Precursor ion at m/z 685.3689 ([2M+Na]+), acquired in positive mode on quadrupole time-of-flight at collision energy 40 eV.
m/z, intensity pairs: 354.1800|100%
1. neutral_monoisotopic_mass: 331.1896
2. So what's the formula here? C18H25N3O3
